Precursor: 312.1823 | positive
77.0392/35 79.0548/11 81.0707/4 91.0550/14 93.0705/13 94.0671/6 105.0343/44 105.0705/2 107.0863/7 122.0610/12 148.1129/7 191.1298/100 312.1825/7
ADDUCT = [M+H]+
FORMULA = C17H21N5O
DIAGNOSTIC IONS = 105.0343 = benzoyl; 77.0392 = phenyl
SMILES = C=C(C)Cn1nnc(C2(NC(=O)c3ccccc3)CCCC2)n1
INSTRUMENT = Bruker timsTOF Pro 2
COLLISION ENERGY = 20/40/60 eV combined
CCS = 176.1
